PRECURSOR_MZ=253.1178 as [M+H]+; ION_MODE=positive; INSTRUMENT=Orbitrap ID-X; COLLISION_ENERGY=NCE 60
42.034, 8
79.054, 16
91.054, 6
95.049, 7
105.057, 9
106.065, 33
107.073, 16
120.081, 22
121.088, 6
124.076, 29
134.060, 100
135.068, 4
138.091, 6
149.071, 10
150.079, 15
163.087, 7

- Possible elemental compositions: C10H18F2N2OS (-1.1 ppm), C7H17ClN6O2 (+1.5 ppm), C12H16N2O4 (-1.9 ppm), C13H17FN2S (+3.5 ppm), C12H22ClFS (-3.8 ppm)
- So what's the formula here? C12H16N2O4
- Molecular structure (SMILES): CN(C)c1cccc(C(=O)NC(CO)C(=O)O)c1
